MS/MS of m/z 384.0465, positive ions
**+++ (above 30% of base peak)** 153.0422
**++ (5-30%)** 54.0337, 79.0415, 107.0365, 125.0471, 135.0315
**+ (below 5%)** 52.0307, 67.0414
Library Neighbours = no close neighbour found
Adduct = [M+H]+
Neutral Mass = 383.0392
Formula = C15H8F7NO3
Fragments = 153.0422 C7H7NO3+; 135.0315 C7H5NO2+; 79.0415 C5H5N+
Smiles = O=C(O)c1cc(NCc2c(F)c(F)c(C(F)(F)F)c(F)c2F)ccc1O
Name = Nelonemdaz
Instrument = Orbitrap ID-X
Collision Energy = NCE 60
